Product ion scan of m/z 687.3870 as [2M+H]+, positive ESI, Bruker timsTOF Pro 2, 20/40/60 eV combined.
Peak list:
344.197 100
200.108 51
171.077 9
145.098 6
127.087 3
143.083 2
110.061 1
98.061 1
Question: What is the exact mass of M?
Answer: 343.1896
Question: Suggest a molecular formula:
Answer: C19H25N3O3
Question: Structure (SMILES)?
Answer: CC(C)(C)c1ccc2cc(C(=O)N3CCC(O)(C(N)=O)CC3)[nH]c2c1
